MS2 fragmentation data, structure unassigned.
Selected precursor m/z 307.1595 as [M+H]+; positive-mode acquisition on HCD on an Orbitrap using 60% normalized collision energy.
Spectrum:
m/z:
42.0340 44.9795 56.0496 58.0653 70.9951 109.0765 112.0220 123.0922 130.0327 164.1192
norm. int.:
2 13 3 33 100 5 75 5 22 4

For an [M+H]+ ion, the uncharged species has mass 307.1595 - 1.0073 = 306.1522 Da.
There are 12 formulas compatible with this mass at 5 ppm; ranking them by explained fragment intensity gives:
C12H23FN4O2S -1.1 ppm, 100%
C15H22N4OS +2.6 ppm, 100%
C13H27N2O2PS -2.8 ppm, 98%
Candidate C15H22N4OS preferred (+2.6 ppm, RDBE 7); candidates such as C12H23FN4O2S achieve the same coverage only with more heteroatom kinds.
Peak-by-peak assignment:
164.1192 C9H14N3+, loss of C6H9NOS
123.0922 C7H11N2+, loss of C8H12N2OS
112.0220 C5H6NS+, loss of C10H17N3O
109.0765 C6H9N2+, loss of C9H14N2OS
58.0653 C3H8N+, loss of C12H15N3OS
Parts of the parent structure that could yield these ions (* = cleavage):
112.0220 *Cc1csc(C)n1
109.0765 *Cn1nc(C)c(*)c1C
58.0653 *CCN(*)C
The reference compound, Cc1nc(Cn2nc(C)c(C3COCCN3C)c2C)cs1, has the formula C15H22N4OS.
